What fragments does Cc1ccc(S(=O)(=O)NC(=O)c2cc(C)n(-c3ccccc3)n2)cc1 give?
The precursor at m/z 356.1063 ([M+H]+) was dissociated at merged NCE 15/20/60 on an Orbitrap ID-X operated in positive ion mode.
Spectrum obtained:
89.0385 2 (C7H5+)
91.0541 7 (C7H7+)
116.0495 7
130.0651 8
142.0526 24
184.0871 6 (C11H10N3+)
185.0711 15 (C11H9N2O+)
203.0816 100
